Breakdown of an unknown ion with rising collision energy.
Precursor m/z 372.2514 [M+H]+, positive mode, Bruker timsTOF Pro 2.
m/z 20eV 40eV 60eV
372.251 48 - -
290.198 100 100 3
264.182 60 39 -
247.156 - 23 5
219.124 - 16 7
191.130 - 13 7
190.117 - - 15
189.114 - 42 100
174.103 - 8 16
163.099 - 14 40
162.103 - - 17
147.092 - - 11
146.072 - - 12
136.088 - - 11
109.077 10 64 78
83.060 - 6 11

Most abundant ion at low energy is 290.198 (C15H24N5O+); at high energy it is 189.114 (C10H13N4+).
Question: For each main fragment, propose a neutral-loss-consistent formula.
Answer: 290.198 C15H24N5O+; 264.182 C13H22N5O+; 247.156 C13H19N4O+; 219.124 C11H15N4O+; 191.130 C10H15N4+; 189.114 C10H13N4+; 174.103 C10H12N3+; 163.099 C8H11N4+
Question: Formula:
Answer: C19H29N7O
Question: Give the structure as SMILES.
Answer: Cc1nc(C(=O)N(C)C)nc(N2CCC(NC(C)c3nccn3C)C2)c1C
